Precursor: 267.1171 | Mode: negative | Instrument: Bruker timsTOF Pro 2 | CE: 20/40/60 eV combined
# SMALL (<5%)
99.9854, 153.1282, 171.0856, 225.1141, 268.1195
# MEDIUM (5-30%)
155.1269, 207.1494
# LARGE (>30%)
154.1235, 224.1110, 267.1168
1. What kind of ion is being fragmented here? [M-H]-
2. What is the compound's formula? C13H20N2O2S
3. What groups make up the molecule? amide, thiazole
4. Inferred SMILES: CC(C)(C)C1CC(C(=O)NCc2csc(=O)[nH]2)C1
